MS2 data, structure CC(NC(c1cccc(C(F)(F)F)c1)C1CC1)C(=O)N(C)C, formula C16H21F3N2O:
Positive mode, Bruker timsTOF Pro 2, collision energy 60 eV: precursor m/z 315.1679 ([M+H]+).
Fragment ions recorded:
strong (>30%): 159.0425 [C8H6F3+] 164.0441
medium (5-30%): 109.0456 115.0551 128.0629 129.0705 130.0783 [C10H10+] 133.0458 151.0362 177.0516 [C11H7F2+] 179.0675
weak (<5%): 119.0295 139.0361 146.0536 160.0641 163.0359 [C10H5F2+] 171.0418 [C9H6F3+] 184.0494 [C10H7F3+] 197.0584 [C11H8F3+] 199.0734 [C11H10F3+]
Ion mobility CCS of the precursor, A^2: 169.6
